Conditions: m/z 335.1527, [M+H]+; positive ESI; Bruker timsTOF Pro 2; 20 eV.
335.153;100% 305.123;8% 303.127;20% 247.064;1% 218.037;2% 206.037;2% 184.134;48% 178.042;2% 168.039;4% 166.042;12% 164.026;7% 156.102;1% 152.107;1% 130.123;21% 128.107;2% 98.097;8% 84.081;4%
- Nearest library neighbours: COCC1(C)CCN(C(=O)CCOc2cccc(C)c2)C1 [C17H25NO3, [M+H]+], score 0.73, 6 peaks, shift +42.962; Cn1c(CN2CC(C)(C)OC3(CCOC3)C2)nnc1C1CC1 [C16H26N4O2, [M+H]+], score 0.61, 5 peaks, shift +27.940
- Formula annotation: C18H23ClN2O2
- Main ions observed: 303.127 C17H20ClN2O+, 184.134 C10H18NO2+, 166.042 C9H9ClN+, 130.123 C7H16NO+, 98.097 C6H12N+
- Are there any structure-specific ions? 84.081 = tetrahydropyridinium (piperidine type)
- Which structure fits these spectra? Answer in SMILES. O(C)CC1CCCN(C(=O)CCn2ccc3cc(Cl)ccc32)C1
